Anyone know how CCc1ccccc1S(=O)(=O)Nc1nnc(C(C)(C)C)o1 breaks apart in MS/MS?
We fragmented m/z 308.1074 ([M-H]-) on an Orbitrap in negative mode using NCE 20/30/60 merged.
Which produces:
40.006;0.05, 63.962;0.11, 103.968;0.14, 130.053;0.05, 139.075;0.08, 145.077;0.03, 169.033;0.62, 178.044;0.03, 209.039;0.79, 308.108;1.00
